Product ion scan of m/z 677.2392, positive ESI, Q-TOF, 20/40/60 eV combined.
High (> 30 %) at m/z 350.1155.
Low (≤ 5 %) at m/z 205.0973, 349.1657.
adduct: [2M+Na]+
formula: C14H21N3O4S
smiles: COc1ccc(NC(=O)CC2CS(=O)(=O)CCN2C)c(C)n1
